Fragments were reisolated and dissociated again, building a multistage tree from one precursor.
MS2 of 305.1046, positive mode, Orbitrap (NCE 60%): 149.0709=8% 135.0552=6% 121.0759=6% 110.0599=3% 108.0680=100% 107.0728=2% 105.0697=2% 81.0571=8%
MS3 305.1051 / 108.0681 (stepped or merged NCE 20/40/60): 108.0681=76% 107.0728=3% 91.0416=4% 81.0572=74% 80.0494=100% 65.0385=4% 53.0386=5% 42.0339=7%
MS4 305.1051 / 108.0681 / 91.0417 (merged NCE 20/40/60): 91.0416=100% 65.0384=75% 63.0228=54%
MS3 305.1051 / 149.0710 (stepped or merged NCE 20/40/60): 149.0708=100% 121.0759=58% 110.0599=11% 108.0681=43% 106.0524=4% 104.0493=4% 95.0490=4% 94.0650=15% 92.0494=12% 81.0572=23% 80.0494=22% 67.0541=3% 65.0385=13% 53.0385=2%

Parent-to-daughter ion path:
C16H18ClN2O2+, minus C10H10ClO2 gives C6H8N2+, minus H3N gives C6H5N+
C16H18ClN2O2+, minus C8H9ClO gives C8H9N2O+
adduct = [M+H]+
formula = C16H17ClN2O2
smiles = Cc1cc(C)c(OCC(=O)Nc2cccc(C)n2)c(Cl)c1
